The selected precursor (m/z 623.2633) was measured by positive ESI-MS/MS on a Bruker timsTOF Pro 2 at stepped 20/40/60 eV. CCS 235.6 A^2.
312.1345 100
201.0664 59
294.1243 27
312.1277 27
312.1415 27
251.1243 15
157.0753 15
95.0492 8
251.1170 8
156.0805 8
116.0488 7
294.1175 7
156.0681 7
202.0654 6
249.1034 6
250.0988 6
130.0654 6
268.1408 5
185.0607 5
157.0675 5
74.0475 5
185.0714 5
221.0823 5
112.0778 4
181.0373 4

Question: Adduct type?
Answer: [2M+H]+
Question: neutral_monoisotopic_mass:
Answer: 311.1270
Question: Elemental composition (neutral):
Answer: C17H17N3O3
Question: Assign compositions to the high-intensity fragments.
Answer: 312.1345 C17H18N3O3+, 294.1243 C17H16N3O2+, 201.0664 C11H9N2O2+, 157.0753 C10H9N2+, 95.0492 C6H7O+
Question: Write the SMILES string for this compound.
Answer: O=C(O)c1ccn(-c2cccc(CNC(=O)C3CC34CC4)c2)n1
